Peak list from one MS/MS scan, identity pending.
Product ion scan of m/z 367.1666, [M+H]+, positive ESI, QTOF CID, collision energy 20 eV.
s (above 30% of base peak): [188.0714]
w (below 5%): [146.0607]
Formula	C21H22N2O4
Rdbe	12
Groups	ester, amide, methoxy, benzene ring
Smiles	c1ccc(CC(NC(=O)c2ccc3c(c2)CCN3C(C)=O)C(=O)OC)cc1
